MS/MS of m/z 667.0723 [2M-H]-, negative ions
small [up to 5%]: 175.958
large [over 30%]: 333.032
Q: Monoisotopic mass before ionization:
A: 334.0390
Q: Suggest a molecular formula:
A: C12H15ClN2O5S
Q: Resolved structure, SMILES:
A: C1(C)(C)CN(S(=O)(=O)c2cncc(Cl)c2)C(C(=O)O)CO1
Q: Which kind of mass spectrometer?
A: Bruker timsTOF Pro 2
Q: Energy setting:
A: 20 eV
Q: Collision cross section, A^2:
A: 230.4
